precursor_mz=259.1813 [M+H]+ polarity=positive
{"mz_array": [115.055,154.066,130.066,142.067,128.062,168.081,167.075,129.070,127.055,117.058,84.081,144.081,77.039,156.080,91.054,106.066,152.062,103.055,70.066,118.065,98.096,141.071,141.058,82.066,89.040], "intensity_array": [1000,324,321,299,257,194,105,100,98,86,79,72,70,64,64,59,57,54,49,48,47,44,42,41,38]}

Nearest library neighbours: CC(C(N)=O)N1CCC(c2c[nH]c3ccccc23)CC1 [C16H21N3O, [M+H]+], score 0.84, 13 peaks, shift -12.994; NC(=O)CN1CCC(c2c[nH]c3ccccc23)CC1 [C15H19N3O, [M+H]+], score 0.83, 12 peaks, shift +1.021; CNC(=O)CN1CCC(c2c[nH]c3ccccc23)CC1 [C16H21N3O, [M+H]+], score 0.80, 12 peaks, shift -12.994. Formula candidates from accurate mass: C13H23FN2O2 (-1.3 ppm), C16H22N2O (+3.1 ppm), C14H27O2P (-3.3 ppm), C11H22F4N2 (+8.2 ppm); 8 CHNOPSFCl formulas within 10 ppm. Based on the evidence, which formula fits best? C16H22N2O. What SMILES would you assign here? CC(O)CN1CCC(c2c[nH]c3ccccc23)CC1. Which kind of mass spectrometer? Bruker timsTOF Pro 2. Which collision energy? 60 eV. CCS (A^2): 165.7.
